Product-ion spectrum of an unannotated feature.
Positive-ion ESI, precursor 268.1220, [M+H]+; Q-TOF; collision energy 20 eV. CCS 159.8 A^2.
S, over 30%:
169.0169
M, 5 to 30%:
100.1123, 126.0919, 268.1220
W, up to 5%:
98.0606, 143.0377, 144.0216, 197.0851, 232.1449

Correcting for [M+H]+, the parent compound comes out at 268.1220 - 1.0073 = 267.1147 Da.
Accurate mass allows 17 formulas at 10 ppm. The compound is C13H18ClN3O (+3.3 ppm, 6 rings plus double bonds).
Which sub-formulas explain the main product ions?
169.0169 C7H6ClN2O+, loss of C6H13N
143.0377 C6H8ClN2+, loss of C7H11NO
126.0919 C7H12NO+, loss of C6H7ClN2
100.1123 C6H14N+, loss of C7H5ClN2O
98.0606 C5H8NO+, loss of C8H11ClN2
Likely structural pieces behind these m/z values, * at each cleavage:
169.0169 *C(=O)Nc1ccnc(C)c1Cl
143.0377 *Nc1ccnc(C)c1Cl
126.0919 *C(=O)N(CC)CC(=C)C
100.1123 *N(CC)CC(=C)C
Spectrum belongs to 1-(3-chloro-2-methylpyridin-4-yl)-3-ethyl-3-(2-methylprop-2-en-1-yl)urea (C13H18ClN3O); structure given as C=C(C)CN(CC)C(=O)Nc1ccnc(C)c1Cl.
